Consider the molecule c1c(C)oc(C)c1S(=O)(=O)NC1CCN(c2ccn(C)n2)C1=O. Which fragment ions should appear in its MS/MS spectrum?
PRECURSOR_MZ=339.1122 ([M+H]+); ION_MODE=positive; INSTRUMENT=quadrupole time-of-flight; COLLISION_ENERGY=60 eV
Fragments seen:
      m/z     I [%] assignment
=============================
  81.0459        14   C4H5N2+
  82.0541        11   C4H6N2+
  95.0500        63    C6H7O+
  96.0564        36   C4H6N3+
  97.0642        32    C6H9O+
 108.0565        18   C5H6N3+
 110.0721       100   C5H8N3+
 111.0447        27
 124.0514        68  C5H6N3O+
 134.0719        19   C7H8N3+
 136.0878        11  C7H10N3+
 143.0176        10  C6H7O2S+
